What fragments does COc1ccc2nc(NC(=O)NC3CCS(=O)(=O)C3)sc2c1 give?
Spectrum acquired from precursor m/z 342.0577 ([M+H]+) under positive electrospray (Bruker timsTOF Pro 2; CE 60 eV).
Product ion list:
intense [over 30%] | 138.0252 [C6H6N2S+] 166.0201 [C7H6N2OS+] 181.0434 [C8H9N2OS+] 191.9995 [C8H4N2O2S+]
moderate [5 to 30%] | 139.0221 164.0043 [C7H4N2OS+] 179.0285 [C8H7N2OS+] 207.0224 [C9H7N2O2S+]
